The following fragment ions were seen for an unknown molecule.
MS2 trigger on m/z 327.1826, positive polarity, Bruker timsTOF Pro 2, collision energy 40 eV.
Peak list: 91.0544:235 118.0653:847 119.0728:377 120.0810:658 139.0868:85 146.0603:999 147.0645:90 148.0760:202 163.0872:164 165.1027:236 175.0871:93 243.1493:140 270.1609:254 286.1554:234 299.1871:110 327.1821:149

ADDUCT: [M+H]+
FORMULA: C18H22N4O2
SMILES: Cc1nnc(C2CCCN(C(=O)c3ccnc(C4CC4)c3)C2C)o1
